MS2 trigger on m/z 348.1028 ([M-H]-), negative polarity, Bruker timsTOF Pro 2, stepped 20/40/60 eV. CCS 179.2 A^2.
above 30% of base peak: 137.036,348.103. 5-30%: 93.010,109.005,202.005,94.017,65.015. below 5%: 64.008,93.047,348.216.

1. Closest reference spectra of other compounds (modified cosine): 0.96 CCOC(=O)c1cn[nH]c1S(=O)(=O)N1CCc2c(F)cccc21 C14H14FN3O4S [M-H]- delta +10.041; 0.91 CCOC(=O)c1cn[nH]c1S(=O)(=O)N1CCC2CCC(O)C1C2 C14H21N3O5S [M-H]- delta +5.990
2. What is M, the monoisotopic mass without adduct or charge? 349.1096
3. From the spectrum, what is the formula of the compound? C16H19N3O4S
4. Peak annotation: 202.005 C6H6N2O4S-, 137.036 C6H5N2O2-, 109.005 C4HN2O2-, 94.017 C4H2N2O-, 93.010 C4HN2O-
5. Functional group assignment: ester; aniline nitrogen; sulfonamide; benzene ring; pyrazole
6. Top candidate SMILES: CCOC(=O)c1cn[nH]c1S(=O)(=O)N1CCCc2cc(C)ccc21
7. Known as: ethyl 5-[(6-methyl-1,2,3,4-tetrahydroquinolin-1-yl)sulfonyl]-1H-pyrazole-4-carboxylate
